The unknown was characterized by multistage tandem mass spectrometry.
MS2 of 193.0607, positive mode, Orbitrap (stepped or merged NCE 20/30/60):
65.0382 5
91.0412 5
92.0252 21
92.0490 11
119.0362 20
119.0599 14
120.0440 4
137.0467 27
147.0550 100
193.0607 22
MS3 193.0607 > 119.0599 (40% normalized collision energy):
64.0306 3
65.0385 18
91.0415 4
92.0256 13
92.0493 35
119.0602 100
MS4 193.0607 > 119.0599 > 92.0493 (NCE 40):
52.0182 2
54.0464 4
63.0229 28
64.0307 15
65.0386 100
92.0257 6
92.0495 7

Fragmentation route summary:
C9H9N2O3+ -(C2H2O3)-> C7H7N2+ -(CHN)-> C6H6N+
Q: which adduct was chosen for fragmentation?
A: [M+H]+
Q: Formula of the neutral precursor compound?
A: C9H8N2O3
Q: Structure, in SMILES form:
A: c1cccc2[nH]n(CC(=O)O)c(=O)c12
